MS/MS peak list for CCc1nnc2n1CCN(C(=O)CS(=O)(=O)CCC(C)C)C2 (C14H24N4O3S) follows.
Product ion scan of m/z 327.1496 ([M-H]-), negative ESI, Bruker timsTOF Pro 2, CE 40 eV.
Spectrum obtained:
strong (>30%): 151.099 78.986
medium (5-30%): 175.043 149.064 109.064 103.957 63.963
